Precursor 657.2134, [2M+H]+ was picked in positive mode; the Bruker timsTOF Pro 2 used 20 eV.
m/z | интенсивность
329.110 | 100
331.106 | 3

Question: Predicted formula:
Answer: C13H20N4O2S2
